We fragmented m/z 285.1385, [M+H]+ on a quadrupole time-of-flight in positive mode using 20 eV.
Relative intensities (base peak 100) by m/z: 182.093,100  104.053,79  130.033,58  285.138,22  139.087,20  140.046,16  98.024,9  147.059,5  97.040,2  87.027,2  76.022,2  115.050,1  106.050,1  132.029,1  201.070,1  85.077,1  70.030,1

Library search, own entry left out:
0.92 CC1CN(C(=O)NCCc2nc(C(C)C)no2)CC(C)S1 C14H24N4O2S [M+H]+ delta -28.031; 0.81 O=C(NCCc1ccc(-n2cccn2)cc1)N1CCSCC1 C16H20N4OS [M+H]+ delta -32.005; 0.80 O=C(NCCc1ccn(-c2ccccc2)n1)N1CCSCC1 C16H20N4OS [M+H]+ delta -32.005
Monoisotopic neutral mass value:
284.1307
Which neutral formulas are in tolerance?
C12H20N4O2S (+1.9 ppm), C7H15F3N8O (-3.1 ppm), C10H22FN2O4P (+3.9 ppm), C17H17FN2O (-4.5 ppm), C19H21Cl (-6.9 ppm); 23 CHNOPSFCl formulas within 10 ppm
Formula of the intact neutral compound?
C12H20N4O2S
Single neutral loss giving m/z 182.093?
C4H9NS
Please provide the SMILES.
CC(C)c1noc(CCNC(=O)N2CCSCC2)n1
